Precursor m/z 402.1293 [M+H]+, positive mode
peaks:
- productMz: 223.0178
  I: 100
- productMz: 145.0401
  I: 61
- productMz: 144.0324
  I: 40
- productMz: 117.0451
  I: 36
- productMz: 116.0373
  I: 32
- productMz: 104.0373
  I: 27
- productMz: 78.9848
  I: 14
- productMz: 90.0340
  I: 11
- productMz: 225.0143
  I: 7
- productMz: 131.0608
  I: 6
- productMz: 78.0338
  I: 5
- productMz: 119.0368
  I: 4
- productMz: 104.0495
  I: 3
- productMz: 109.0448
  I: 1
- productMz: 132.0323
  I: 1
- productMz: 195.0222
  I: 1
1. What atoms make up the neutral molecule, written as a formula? C20H20FN3O3S
2. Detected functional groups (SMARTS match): amide, sulfone, benzene ring, pyridine, pyrrolidine, imidazole, aryl fluoride
3. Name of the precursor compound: 2-[(3-fluorophenyl)methyl]-1-{3-methanesulfonylimidazo[1,5-a]pyridine-1-carbonyl}pyrrolidine
4. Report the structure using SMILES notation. CS(=O)(=O)c1nc(C(=O)N2CCCC2Cc2cccc(F)c2)c2ccccn12
5. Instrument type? Bruker timsTOF Pro 2
6. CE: 60 eV
7. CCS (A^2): 187.7
